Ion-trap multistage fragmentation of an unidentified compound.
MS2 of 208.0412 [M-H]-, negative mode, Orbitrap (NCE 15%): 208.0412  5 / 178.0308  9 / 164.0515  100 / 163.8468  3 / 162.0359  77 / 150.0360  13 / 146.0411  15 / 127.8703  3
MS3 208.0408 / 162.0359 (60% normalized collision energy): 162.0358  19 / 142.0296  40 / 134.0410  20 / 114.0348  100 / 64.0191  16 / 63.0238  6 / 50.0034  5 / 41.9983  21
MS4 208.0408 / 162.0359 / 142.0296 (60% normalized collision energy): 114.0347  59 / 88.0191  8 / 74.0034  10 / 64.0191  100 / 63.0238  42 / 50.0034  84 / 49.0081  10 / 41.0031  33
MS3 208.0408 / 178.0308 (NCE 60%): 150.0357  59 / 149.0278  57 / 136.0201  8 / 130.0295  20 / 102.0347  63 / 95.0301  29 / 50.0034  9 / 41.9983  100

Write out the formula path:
C10H7FNO3-, minus CH2O2 gives C9H5FNO-, minus FH gives C9H4NO-
C10H7FNO3-, minus CH2O gives C9H5FNO2-
FORMULA	C10H8FNO3
SMILES	O=C1CC(C(=O)O)c2ccc(F)cc2N1
